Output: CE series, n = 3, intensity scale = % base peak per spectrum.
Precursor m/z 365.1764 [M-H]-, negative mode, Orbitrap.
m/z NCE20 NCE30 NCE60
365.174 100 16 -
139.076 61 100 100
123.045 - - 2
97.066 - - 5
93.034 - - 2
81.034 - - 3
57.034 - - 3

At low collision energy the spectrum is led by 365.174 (C23H25O4-); at high energy, 139.076 (C8H11O2-) takes over.
1. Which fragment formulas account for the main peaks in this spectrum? 139.076 C8H11O2-
2. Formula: C23H26O4
3. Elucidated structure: C1(C2C(=O)CC(C)(C)CC2=O)C2=C(CC(C)(C)CC2=O)Oc2ccccc21
